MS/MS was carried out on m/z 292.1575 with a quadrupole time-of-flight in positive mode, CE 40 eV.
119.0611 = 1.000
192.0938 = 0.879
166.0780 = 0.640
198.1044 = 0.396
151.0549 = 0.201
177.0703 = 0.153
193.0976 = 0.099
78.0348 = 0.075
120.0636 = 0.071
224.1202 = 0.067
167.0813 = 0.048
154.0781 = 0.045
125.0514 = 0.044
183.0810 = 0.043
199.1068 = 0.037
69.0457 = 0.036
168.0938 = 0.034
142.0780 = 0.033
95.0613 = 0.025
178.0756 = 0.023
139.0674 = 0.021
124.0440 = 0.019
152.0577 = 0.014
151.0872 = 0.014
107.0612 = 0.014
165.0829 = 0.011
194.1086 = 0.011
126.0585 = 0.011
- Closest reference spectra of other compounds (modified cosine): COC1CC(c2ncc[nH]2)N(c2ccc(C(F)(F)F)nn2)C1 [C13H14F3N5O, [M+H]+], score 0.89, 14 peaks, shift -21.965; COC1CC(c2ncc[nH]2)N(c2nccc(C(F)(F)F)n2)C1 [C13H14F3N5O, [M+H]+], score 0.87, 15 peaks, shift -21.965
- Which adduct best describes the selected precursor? [M+H]+
- What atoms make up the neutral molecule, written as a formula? C14H18FN5O
- Report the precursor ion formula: C14H19FN5O+
- Interpreted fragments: 224.1202 C11H15FN3O+, 198.1044 C9H13FN3O+, 192.0938 C10H11FN3+, 168.0938 C8H11FN3+, 166.0780 C8H9FN3+, 154.0781 C7H9FN3+, 125.0514 C6H6FN2+, 69.0457 C3H5N2+
- Structure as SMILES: CCc1ncnc(N2CC(OC)CC2c2ncc[nH]2)c1F
